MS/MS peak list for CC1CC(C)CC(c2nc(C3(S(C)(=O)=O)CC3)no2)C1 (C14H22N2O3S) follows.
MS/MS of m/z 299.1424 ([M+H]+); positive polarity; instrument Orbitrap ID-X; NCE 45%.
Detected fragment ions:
MZ <- c(41.0385, 55.0540, 57.0697, 61.0104, 69.0696, 79.0209, 91.0539, 111.1165, 127.0500, 136.1118, 148.0753, 219.1492)
I <- c(3, 9, 2, 3, 100, 4, 5, 19, 5, 2, 5, 3)
ann <- c("C3H5+", "C4H7+", "C4H9+", "C2H5S+", "C5H9+", "C2H7OS+", NA, "C8H15+", NA, NA, "C9H10NO+", "C13H19N2O+")
